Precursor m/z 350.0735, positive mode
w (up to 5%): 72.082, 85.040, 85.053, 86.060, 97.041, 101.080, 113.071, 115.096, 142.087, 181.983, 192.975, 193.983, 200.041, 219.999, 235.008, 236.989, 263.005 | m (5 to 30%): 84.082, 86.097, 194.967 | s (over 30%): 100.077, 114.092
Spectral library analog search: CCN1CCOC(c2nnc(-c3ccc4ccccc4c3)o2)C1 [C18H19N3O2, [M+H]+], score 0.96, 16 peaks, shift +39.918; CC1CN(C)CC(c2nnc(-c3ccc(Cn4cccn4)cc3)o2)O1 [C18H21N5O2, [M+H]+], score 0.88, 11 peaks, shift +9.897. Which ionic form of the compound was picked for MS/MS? [M+H]+. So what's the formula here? C16H16ClN3O2S. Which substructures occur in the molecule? tertiary amine; benzene ring; morpholine; thiophene; aryl chloride. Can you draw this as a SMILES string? CCN1CCOC(c2nnc(-c3sc4ccccc4c3Cl)o2)C1. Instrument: Bruker timsTOF Pro 2. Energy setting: 40 eV. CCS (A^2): 189.0.
